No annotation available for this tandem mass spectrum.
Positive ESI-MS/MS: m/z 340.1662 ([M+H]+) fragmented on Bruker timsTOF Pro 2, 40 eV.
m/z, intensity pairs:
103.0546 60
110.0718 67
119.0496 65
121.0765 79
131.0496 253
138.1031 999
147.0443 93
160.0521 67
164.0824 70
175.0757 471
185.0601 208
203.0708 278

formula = C19H21N3O3
smiles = O1CCOc2ccc(C3CC3C(=O)Nc3c4c(nn3C)CCC4)cc21
